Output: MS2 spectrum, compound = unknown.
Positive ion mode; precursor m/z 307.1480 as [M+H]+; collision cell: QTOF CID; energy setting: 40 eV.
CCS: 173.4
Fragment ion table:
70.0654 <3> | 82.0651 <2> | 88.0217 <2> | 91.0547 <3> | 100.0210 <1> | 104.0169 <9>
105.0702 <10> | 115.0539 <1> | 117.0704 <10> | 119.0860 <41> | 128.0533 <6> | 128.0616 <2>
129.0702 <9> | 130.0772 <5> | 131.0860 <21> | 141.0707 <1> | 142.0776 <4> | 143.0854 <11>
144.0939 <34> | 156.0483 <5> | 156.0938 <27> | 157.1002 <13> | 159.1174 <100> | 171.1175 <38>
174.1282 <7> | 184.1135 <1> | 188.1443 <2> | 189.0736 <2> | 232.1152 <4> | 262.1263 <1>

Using [M+H]+, the arithmetic 307.1480 - 1.0073 gives 306.1407 Da for M.
Candidate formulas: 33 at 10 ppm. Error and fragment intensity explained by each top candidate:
C14H16F2N6 +0.9 ppm, 94%
C16H22N2O2S +1.7 ppm, 100%
C11H17F3N6O -2.8 ppm, 92%
C9H19FN8OS +6.8 ppm, 100%
C16H19FN2O3 +9.0 ppm, 94%
Equal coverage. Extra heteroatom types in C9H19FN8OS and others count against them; C16H22N2O2S stands (+1.7 ppm, RDBE 7).
MS2 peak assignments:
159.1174 C12H15+, loss of C4H8N2O2S
157.1002 C12H13+, loss of C4H10N2O2S
156.0938 C12H12+, loss of C4H11N2O2S
144.0939 C11H12+, loss of C5H11N2O2S
143.0854 C11H11+, loss of C5H12N2O2S
131.0860 C10H11+, loss of C6H12N2O2S
119.0860 C9H11+, loss of C7H12N2O2S
117.0704 C9H9+, loss of C7H14N2O2S
105.0702 C8H9+, loss of C8H14N2O2S
Annotation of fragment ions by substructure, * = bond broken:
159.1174 *CCCC(*)c1ccc(C)c(C)c1
157.1002 *CCCC(*)c1ccc(C)c(C)c1
144.0939 *CCC(*)c1ccc(C)c(C)c1
143.0854 *CCC(*)c1ccc(C)c(C)c1
What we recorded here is 2-({2-[2-(3,4-dimethylphenyl)pyrrolidin-1-yl]-2-oxoethyl}sulfanyl)acetamide, with formula C16H22N2O2S and SMILES NC(=O)CSCC(=O)N1CCCC1c1ccc(C)c(C)c1.
